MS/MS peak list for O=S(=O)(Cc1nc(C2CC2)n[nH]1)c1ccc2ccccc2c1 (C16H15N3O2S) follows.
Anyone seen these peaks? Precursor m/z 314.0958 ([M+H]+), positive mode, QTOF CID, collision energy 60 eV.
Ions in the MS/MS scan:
- DOMINANT: 123.0795	127.0546 [C10H7+]
- INTERMEDIATE: 68.0503	95.0483	103.0548	122.0717 [C6H8N3+]	147.0265 [C9H7S+]
